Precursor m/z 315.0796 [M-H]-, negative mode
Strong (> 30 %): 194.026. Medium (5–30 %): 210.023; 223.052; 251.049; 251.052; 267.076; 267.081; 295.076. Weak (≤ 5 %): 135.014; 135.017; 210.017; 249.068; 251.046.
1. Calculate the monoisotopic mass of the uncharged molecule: 316.0871
2. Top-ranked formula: C13H14F2N2O5
3. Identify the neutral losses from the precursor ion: FH (hydrogen fluoride) to 295.076
4. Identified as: methyl 2,4-difluoro-5-{[(2-hydroxypropyl)carbamoyl]formamido}benzoate
5. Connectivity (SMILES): Fc1cc(F)c(C(=O)OC)cc1NC(=O)C(=O)NCC(C)O
6. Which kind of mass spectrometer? Bruker timsTOF Pro 2
7. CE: 20 eV
8. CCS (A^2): 174.3
